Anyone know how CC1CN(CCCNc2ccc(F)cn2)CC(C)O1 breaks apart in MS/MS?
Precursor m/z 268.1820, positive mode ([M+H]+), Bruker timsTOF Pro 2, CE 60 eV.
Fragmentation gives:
TALL [>30%]: 96.025 [C5H3FN+],125.051 [C6H6FN2+]
MEDIUM [5-30%]: 76.019,98.041 [C5H5FN+]
SHORT [<5%]: 85.033,105.045 [C6H5N2+],112.044 [C5H5FN2+],128.107 [C7H14NO+]
CCS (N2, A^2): 159.2
